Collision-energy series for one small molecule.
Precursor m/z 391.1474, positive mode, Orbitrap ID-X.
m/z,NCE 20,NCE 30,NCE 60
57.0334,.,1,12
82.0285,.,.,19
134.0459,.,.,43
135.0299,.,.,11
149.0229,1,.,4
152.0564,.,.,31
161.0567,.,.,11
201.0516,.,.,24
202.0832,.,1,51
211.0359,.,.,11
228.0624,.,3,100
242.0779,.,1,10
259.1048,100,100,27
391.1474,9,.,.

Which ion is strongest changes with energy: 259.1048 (C10H11N8O+) at the low end, 228.0624 (C9H6N7O+) at the high end.
ADDUCT: [M+H]+
FORMULA: C15H18N8O5
CLASS: Purine nucleosides
SMILES: CNC(=O)c1cnn(-c2nc(N)c3ncn(C4OC(CO)C(O)C4O)c3n2)c1
NAME: Regadenoson
